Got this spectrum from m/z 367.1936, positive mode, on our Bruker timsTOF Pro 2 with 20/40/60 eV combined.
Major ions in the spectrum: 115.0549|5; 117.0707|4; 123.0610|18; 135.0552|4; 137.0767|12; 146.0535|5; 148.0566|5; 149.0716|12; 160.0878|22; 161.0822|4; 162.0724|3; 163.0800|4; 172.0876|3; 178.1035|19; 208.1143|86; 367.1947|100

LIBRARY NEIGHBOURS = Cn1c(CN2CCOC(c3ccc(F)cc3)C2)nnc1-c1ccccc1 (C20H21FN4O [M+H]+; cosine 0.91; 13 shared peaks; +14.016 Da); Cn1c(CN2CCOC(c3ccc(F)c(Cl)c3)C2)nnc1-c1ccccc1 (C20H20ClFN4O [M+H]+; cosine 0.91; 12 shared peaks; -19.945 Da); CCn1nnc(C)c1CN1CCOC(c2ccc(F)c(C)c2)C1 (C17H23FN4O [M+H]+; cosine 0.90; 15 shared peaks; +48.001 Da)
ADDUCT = [M+H]+
FORMULA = C21H23FN4O
SMILES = n1nc(CN2CCOC(c3ccc(F)c(C)c3)C2)n(C)c1-c1ccccc1
